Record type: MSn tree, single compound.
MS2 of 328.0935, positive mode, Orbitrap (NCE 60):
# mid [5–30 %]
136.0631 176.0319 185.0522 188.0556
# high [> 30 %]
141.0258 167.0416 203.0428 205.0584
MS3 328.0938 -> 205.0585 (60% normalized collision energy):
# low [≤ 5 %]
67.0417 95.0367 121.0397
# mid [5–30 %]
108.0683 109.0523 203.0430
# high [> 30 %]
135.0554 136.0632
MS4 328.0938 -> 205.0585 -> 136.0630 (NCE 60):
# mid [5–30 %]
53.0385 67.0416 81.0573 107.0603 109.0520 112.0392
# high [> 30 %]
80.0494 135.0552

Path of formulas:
C11H17F3N3O3S+ -(C3H9NO2S)-> C8H8F3N2O+
ADDUCT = [M+H]+
FORMULA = C11H16F3N3O3S
SMILES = CCNS(=O)(=O)c1ccc(C(F)(F)F)nc1NCCOC
